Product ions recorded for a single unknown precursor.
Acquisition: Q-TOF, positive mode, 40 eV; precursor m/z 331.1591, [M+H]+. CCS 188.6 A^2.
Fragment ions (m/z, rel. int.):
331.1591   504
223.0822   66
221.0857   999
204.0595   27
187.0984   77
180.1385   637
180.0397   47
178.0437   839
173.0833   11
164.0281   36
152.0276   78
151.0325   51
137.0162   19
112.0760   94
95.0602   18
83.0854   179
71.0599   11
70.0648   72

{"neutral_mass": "330.1514", "precursor_ion": "C17H23N4OS+", "fragments": "221.0857 C10H13N4S+, 180.1385 C11H18NO+, 178.0437 C8H8N3S+", "formula": "C17H22N4OS", "rdbe": "9", "groups": "amide, aniline nitrogen, pyridine, piperazine, thiazole", "smiles": "O=C(CC1CCCC1)N1CCN(c2nc3cccnc3s2)CC1"}
